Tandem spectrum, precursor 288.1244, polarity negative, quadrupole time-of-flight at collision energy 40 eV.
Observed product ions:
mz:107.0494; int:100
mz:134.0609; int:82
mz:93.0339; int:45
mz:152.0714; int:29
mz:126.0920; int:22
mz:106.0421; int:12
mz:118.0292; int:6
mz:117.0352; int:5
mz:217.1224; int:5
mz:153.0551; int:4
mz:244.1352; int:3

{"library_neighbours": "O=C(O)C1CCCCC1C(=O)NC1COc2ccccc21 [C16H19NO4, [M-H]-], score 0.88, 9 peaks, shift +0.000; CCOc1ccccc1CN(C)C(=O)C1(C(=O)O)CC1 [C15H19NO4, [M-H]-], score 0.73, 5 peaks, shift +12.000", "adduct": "[M-H]-", "neutral_mass": "289.1314", "formula": "C16H19NO4", "fragments": "152.0714 C8H10NO2-, 134.0609 C8H8NO-, 126.0920 C7H12NO-, 118.0292 C7H4NO-, 117.0352 C8H5O-, 107.0494 C7H7O-, 106.0421 C7H6O-, 93.0339 C6H5O-", "smiles": "O=C(O)C1CCCC(C(=O)NC2COc3ccccc32)C1"}
